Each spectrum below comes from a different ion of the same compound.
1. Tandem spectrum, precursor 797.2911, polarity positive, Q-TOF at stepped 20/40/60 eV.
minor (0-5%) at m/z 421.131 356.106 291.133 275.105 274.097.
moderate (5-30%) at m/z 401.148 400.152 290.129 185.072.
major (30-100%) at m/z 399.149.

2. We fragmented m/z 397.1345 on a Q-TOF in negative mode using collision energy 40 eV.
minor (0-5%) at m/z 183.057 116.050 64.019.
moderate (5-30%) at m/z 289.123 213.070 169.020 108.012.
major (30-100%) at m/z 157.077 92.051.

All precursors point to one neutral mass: 398.1419 from 797.2911 as [2M+H]+; 398.1418 from 397.1345 as [M-H]-.
Q: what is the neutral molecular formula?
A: C20H22N4O3S
Q: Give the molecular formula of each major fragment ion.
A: from the [M-H]- precursor, 213.070 C9H13N2O2S-, 157.077 C10H9N2-, 116.050 C8H6N-, 108.012 C2H6NO2S-, 64.019 C4H2N-
Q: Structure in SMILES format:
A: c1(S(=O)(=O)N(C)C)cc(NC(=O)c2cnn(-c3ccccc3)c2C)ccc1C
